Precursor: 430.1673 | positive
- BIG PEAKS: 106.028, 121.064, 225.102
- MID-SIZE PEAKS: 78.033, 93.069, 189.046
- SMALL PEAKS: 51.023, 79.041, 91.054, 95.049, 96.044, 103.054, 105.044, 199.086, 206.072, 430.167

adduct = [M+H]+
candidate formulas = C24H20FN5O2 (-0.2 ppm), C13H28ClF4N5O2S (+2.8 ppm), C27H27NS2 (+3.6 ppm); 80 CHNOPSFCl formulas within 5 ppm
formula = C24H20FN5O2
precursor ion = C24H21FN5O2+
smiles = CC(NC(=O)c1cn[nH]c1-c1ccccc1F)c1ccc(NC(=O)c2ccncc2)cc1
instrument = Orbitrap ID-X
collision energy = stepped or merged NCE 15/20/60
